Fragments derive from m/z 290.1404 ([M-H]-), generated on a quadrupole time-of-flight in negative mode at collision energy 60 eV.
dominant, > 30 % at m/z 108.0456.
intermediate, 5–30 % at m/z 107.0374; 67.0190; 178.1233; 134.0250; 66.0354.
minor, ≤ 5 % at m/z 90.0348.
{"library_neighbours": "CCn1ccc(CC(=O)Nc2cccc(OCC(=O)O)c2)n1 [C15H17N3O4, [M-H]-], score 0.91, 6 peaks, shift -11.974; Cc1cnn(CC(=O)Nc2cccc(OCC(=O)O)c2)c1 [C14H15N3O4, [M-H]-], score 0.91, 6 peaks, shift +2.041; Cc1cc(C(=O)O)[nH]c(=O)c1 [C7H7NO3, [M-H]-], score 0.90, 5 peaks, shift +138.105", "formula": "C16H21NO4", "fragments": "178.1233 C11H16NO-, 134.0250 C7H4NO2-, 108.0456 C6H6NO-, 107.0374 C6H5NO-, 67.0190 C4H3O-", "smiles": "O=C(CCC1CCCCC1)Nc1ccc(C(=O)O)c(O)c1", "name": "4-(3-cyclohexylpropanamido)-2-hydroxybenzoic acid"}
